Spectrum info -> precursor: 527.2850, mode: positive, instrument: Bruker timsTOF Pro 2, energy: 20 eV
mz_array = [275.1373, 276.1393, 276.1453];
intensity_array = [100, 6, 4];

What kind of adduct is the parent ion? [2M+Na]+
From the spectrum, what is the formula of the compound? C13H20N2O3
